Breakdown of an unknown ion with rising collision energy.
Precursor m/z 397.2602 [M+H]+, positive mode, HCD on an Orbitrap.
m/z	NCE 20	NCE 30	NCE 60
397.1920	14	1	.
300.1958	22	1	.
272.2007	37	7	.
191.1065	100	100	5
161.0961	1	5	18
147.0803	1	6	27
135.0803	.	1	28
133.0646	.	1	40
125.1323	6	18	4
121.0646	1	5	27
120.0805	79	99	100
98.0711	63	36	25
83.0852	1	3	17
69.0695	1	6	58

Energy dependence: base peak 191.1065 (C12H15O2+) at low CE -> 120.0805 (C8H10N+) at high CE.
Product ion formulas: 300.1958 C19H26NO2+, 272.2007 C18H26NO+, 191.1065 C12H15O2+, 161.0961 C11H13O+, 135.0803 C9H11O+, 133.0646 C9H9O+, 125.1323 C9H17+, 121.0646 C8H9O+. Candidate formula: C23H32N4O2. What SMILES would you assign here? CC(C)C1CCC(C(=O)NC(Cc2ccccc2)C(=O)Nc2cnn(C)c2)CC1.
